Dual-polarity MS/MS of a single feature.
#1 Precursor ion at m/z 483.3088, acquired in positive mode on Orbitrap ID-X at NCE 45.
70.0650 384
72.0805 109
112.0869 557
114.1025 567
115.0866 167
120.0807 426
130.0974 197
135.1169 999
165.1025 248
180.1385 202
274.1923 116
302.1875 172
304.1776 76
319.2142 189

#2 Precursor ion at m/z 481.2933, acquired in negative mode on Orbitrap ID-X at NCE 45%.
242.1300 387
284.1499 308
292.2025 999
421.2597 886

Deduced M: 482.3015 from 483.3088 as [M+H]+; 482.3006 from 481.2933 as [M-H]-.
FORMULA	C26H38N6O3
FRAGMENTS	from the [M+H]+ precursor, 135.1169 C10H15+; 120.0807 C8H10N+; 114.1025 C5H12N3+; 112.0869 C5H10N3+; 70.0650 C4H8N+
CLASS	Carboxylic acids and derivatives / Amino acids, peptides, and analogues
SMILES	O=C(NC(Cc1ccccc1)C(N)=O)C(CCCN=C(N)N)NC(=O)C12CC3CC(CC(C3)C1)C2
